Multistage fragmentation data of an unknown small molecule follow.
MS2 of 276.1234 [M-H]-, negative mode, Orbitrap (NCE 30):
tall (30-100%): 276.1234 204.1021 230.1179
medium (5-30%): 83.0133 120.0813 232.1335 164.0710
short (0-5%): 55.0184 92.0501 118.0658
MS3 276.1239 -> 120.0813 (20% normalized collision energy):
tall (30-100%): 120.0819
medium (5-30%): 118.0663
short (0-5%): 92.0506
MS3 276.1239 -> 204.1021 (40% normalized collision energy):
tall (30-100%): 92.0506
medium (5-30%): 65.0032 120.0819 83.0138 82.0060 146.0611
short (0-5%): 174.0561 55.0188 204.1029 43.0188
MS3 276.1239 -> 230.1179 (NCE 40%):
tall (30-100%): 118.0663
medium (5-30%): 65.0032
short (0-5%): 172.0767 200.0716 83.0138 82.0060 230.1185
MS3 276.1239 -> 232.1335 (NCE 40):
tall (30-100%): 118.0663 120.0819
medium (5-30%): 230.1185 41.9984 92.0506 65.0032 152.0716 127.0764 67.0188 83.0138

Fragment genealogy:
C15H18NO4- -(C7H8O4)-> C8H10N-
C15H18NO4- -(C3H4O2)-> C12H14NO2-
C15H18NO4- -(CH2O2)-> C14H16NO2-
C15H18NO4- -(CO2)-> C14H18NO2-
1. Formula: C15H19NO4
2. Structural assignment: CCOC1CC1C(=O)Nc1ccc(CCC(=O)O)cc1
